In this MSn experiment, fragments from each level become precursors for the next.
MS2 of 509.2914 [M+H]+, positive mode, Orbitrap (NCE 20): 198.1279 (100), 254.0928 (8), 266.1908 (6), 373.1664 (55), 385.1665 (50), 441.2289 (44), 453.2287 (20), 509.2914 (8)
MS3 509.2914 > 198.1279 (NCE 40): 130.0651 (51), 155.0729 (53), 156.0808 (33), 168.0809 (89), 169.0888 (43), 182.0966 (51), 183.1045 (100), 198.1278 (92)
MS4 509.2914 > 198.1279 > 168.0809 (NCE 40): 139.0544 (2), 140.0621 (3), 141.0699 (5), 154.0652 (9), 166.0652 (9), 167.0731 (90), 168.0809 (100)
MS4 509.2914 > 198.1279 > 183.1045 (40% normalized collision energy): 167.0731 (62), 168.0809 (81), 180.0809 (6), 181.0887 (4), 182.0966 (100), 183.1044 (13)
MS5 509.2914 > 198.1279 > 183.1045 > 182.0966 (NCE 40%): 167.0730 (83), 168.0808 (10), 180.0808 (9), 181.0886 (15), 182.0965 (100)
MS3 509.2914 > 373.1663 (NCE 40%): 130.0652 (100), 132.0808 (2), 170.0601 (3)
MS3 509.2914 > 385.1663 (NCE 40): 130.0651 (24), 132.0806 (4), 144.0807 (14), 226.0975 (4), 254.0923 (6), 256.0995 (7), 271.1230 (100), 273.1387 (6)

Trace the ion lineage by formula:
C32H37N4O2+ -(C18H21N3O2)-> C14H16N+ -(C2H6)-> C12H10N+
C32H37N4O2+ -(C18H21N3O2)-> C14H16N+ -(CH3)-> C13H13N+ -(H)-> C13H12N+
C32H37N4O2+ -(C10H16)-> C22H21N4O2+
FORMULA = C32H36N4O2
CLASS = Indoles and derivatives / Pyrroloindoles
SMILES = C=CC(C)(C)C12CC3C(=O)N4C(CC5(C(C)(C)C=C)c6ccccc6NC45)C(=O)N3C1Nc1ccccc12
NAME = Amauromine
